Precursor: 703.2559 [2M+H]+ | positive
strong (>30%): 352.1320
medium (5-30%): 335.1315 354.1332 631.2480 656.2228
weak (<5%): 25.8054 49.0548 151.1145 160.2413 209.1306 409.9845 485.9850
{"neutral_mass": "351.1253", "formula": "C16H21N3O4S", "name": "3-{3-[N-methyl-1-(propan-2-yl)-1H-pyrazole-4-sulfonamido]phenyl}propanoic acid", "smiles": "CC(C)n1cc(S(=O)(=O)N(C)c2cccc(CCC(=O)O)c2)cn1", "instrument": "Bruker timsTOF Pro 2", "collision_energy": "20 eV", "ccs": "237.1"}
